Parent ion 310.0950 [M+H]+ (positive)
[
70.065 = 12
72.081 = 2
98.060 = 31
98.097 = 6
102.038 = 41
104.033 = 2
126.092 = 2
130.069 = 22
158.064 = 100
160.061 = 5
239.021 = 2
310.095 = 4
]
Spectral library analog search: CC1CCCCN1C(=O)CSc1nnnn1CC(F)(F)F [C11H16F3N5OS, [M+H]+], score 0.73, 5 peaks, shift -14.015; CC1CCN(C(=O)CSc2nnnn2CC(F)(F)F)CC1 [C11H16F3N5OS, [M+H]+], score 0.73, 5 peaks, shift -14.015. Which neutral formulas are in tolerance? C11H20Cl2F3NO (+1.0 ppm), C12H12FN5O4 (+1.3 ppm), C10H20ClF3NO2P (+1.6 ppm), C10H14F3N5OS (+2.0 ppm), C9H16ClF4N3O2 (+3.3 ppm); 51 CHNOPSFCl formulas within 10 ppm. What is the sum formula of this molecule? C10H14F3N5OS. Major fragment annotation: 158.064 C7H12NOS+, 130.069 C6H12NS+, 102.038 C4H8NS+, 98.097 C6H12N+, 98.060 C5H8NO+, 70.065 C4H8N+. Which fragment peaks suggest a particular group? 70.065 = pyrrolinium (proline/pyrrolidine immonium). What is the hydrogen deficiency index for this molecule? 5. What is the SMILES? CC(Sc1nnnn1CC(F)(F)F)C(=O)N1CCCC1. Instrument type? Bruker timsTOF Pro 2. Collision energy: stepped 20/40/60 eV. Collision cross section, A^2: 161.6.
